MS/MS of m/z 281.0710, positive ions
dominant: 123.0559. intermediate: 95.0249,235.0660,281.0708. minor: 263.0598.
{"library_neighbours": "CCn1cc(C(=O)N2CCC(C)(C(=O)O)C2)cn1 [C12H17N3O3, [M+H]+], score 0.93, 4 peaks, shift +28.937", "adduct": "[M+H]+", "neutral_mass": "280.0630", "formula": "C11H12N4O3S", "groups": "carboxylic acid; amide; pyrazole; thiazole", "smiles": "CCn1cc(C(=O)Nc2nc(CC(=O)O)cs2)cn1", "instrument": "Bruker timsTOF Pro 2", "collision_energy": "20 eV", "ccs": "164.6"}
